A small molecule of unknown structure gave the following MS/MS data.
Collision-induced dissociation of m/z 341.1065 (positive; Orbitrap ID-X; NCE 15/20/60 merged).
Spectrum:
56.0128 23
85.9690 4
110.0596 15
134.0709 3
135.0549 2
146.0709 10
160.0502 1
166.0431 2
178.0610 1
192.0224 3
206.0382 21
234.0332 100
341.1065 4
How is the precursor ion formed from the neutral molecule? [M+H]+
Candidate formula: C17H16N4O2S
Best-matching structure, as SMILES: Cc1cccn2c(=O)nc(SCC(=O)N(C)c3ccccc3)nc12
